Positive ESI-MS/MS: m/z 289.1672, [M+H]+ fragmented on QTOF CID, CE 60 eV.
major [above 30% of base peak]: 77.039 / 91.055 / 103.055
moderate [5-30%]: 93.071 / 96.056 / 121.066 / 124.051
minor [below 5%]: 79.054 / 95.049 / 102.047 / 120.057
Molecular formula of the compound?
C15H20N4O2
Canonical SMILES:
CCOc1cccc(C(C)NC(=O)Cc2nc(C)n[nH]2)c1
